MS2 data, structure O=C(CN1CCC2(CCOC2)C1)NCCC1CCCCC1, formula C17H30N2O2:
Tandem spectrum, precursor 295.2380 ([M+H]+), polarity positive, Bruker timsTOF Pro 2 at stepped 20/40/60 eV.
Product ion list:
{"ms2": [[69.0699, 7, "C5H9+"], [79.0545, 4, "C6H7+"], [97.0650, 45, "C6H9O+"], [110.0967, 5, "C7H12N+"], [140.1077, 100, "C8H14NO+"], [295.2390, 95, "C17H31N2O2+"]]}
CCS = 184.3
